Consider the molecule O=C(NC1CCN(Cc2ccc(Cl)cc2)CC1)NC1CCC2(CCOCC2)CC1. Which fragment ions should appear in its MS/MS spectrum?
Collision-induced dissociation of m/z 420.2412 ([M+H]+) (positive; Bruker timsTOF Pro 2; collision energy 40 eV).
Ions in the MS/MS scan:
125.016;0.82, 208.089;1.00, 225.116;0.21, 251.095;0.35, 420.242;0.05
Ion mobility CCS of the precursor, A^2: 212.6
